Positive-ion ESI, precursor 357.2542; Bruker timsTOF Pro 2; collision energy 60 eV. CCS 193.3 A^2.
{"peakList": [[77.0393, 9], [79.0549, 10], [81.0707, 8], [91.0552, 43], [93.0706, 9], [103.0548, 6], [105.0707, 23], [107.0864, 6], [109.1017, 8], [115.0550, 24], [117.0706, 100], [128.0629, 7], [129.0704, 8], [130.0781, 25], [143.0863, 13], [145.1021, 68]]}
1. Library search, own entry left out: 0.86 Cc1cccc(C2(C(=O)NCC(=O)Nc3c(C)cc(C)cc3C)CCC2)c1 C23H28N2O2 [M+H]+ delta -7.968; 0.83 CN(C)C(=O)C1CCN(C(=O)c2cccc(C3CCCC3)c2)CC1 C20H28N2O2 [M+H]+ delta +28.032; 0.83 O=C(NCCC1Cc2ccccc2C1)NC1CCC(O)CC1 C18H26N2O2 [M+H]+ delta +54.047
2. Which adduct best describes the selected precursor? [M+H]+
3. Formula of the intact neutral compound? C22H32N2O2
4. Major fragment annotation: 145.1021 C11H13+; 130.0781 C10H10+; 117.0706 C9H9+; 115.0550 C9H7+; 91.0552 C7H7+
5. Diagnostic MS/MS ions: 91.0552 = benzyl/tropylium, 77.0393 = phenyl
6. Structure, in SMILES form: O=C(NCCC1Cc2ccccc2C1)NC1CCC2(CCOCC2)CC1
7. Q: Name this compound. 3-[2-(2,3-dihydro-1H-inden-2-yl)ethyl]-1-{3-oxaspiro[5.5]undecan-9-yl}urea
